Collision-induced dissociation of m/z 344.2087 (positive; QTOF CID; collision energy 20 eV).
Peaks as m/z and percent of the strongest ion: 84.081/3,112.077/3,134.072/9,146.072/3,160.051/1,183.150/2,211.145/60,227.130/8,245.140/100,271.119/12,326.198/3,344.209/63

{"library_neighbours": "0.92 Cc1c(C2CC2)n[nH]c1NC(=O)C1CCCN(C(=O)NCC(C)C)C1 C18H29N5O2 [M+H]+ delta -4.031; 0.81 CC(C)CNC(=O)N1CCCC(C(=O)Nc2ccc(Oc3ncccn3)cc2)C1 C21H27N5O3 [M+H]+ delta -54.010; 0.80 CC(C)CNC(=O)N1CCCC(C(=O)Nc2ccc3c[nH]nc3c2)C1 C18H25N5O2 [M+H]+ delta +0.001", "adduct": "[M+H]+", "formula": "C18H25N5O2", "precursor_ion": "C18H26N5O2+", "diagnostic_ions": "84.081 = tetrahydropyridinium (piperidine type)", "groups": "amide, urea, benzene ring, piperidine, imidazole", "smiles": "CC(C)CNC(=O)N1CCCC(C(=O)Nc2cccc3[nH]cnc23)C1"}
